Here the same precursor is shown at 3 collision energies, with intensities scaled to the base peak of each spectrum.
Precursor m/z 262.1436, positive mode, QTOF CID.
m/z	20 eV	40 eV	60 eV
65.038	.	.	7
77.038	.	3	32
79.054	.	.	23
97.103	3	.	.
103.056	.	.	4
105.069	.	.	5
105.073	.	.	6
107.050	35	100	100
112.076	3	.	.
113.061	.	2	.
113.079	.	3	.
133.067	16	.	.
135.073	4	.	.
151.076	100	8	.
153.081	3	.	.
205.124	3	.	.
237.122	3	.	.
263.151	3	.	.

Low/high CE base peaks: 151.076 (C9H11O2+) / 107.050 (C7H7O+).
{"adduct": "[M+H-H2O]+", "fragments": "151.076 C9H11O2+; 133.067 C9H9O+; 107.050 C7H7O+; 79.054 C6H7+; 77.038 C6H5+", "formula": "C15H21NO4", "smiles": "CC(O)(C(=O)NCc1ccc(OCCO)cc1)C1CC1"}
